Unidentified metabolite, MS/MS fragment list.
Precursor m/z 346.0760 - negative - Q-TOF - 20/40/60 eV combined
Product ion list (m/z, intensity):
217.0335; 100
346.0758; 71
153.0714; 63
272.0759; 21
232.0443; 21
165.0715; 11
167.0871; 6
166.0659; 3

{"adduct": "[M-H]-", "formula": "C17H17NO5S", "smiles": "O=C(O)C1(NS(=O)(=O)c2ccccc2-c2ccccc2)CCOC1"}
